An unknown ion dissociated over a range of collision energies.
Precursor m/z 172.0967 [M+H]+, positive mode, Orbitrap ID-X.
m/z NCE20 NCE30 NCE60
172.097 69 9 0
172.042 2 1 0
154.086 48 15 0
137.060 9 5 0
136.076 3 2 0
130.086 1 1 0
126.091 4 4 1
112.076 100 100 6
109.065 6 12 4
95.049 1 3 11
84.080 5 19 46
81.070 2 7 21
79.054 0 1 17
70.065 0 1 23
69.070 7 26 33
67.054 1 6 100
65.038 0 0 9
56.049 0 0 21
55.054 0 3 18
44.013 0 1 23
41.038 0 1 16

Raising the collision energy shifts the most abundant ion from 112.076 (C6H10NO+) to 67.054 (C5H7+).
{"formula": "C8H13NO3", "smiles": "O=C(O)CC1CCCCC(=O)N1", "name": "2-(7-oxoazepan-2-yl)acetic acid"}
